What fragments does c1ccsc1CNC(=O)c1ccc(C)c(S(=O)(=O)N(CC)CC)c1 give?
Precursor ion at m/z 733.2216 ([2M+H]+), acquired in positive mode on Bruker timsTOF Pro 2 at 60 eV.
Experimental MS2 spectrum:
97.012;42 / 183.012;6 / 254.085;100
Collision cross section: 263.4
